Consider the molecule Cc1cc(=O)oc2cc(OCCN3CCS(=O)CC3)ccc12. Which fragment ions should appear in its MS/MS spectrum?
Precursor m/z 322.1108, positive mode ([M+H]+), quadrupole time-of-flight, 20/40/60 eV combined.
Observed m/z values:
70.065 15
77.006 20
116.053 20
146.064 77
177.055 16
232.097 31
246.113 28
322.111 100
CCS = 181.9
